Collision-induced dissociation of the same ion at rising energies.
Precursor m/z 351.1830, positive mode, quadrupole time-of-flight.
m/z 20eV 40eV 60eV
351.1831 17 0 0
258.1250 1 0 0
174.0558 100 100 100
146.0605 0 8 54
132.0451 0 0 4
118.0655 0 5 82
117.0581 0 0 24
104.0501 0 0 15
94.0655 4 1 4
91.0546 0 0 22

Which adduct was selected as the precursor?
[M+H]+
Annotate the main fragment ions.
174.0558 C10H8NO2+, 146.0605 C9H8NO+, 118.0655 C8H8N+, 117.0581 C8H7N+, 104.0501 C7H6N+, 91.0546 C7H7+
Proposed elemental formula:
C20H22N4O2
Give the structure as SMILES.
O=C1CCc2cc(C(=O)N3CCN(Cc4cccnc4)CC3)ccc2N1
Which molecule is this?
6-{4-[(pyridin-3-yl)methyl]piperazine-1-carbonyl}-1,2,3,4-tetrahydroquinolin-2-one
